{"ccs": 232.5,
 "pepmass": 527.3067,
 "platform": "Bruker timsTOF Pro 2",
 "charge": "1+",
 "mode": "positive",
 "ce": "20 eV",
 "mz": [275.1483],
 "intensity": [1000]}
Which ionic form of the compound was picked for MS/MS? [2M+Na]+
Elemental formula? C12H20N4O2
Fragment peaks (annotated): 275.1483 C12H20N4NaO2+
Total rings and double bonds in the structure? 5
